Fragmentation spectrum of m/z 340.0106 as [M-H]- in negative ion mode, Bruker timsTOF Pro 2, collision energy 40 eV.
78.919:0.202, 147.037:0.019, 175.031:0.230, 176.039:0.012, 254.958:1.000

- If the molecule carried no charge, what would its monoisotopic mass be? 341.0175
- Top-ranked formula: C13H13BrFN3O2
- Which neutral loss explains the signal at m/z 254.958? C4H7NO
- Are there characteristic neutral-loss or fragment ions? 78.919 = bromide
- Candidate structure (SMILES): CC(C)NC(=O)Cc1nc2cc(F)c(Br)cc2c(=O)[nH]1
